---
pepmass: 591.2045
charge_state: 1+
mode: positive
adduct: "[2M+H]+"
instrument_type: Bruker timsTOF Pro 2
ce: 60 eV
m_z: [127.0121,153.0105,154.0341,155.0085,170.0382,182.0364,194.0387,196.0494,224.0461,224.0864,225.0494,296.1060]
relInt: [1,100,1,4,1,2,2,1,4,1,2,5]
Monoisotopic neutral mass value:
295.0975
Which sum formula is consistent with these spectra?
C15H18ClNO3
Can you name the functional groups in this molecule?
carboxylic acid; amide; benzene ring; aryl chloride
Structure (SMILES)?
Cc1cccc(C(=O)N(CCC(=O)O)CC2CC2)c1Cl
